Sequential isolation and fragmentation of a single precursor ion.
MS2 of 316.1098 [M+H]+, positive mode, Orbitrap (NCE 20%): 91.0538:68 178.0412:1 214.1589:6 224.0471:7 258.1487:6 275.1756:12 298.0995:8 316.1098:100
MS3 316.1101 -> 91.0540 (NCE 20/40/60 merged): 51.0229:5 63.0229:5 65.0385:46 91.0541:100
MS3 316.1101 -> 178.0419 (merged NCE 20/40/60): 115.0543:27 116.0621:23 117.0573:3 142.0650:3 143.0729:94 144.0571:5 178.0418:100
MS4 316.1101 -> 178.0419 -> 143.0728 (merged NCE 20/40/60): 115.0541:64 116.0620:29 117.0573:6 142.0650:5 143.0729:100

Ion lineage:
C18H19ClNO2+ -(C11H12ClNO2)-> C7H7+
C18H19ClNO2+ -(C8H10O2)-> C10H9ClN+ -(Cl)-> C10H9N+
State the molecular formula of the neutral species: C18H18ClNO2
Which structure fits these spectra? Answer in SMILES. O=C(O)C1CN(Cc2ccccc2)CC1c1ccc(Cl)cc1
Assigned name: Trans-1-benzyl-4-(4-chlorophenyl)pyrrolidine-3-carboxylic acid
